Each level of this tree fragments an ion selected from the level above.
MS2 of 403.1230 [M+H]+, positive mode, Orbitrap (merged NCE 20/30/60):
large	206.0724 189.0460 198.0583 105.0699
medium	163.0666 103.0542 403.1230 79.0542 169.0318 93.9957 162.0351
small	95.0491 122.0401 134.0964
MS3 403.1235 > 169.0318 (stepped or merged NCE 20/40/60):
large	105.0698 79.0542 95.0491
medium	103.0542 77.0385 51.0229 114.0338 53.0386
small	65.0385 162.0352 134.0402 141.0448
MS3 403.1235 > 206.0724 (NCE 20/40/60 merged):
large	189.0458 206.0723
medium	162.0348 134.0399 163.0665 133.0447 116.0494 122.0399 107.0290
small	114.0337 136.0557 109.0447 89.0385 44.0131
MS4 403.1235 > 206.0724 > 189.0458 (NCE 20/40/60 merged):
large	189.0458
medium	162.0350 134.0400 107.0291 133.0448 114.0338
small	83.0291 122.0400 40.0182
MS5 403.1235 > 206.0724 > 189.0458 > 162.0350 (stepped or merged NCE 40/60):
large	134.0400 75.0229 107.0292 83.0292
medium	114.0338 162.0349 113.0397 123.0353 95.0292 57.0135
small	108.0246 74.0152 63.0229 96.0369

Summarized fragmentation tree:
C19H20FN4O3S+ -(C11H11FN4O)-> C8H9O2S+
C19H20FN4O3S+ -(C9H11NO2S)-> C10H9FN3O+ -(H3N)-> C10H6FN2O+ -(CHN)-> C9H5FNO+
Elemental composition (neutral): C19H19FN4O3S. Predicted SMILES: CNS(=O)(=O)c1cccc(C(C)NC(=O)c2cn[nH]c2-c2ccccc2F)c1.
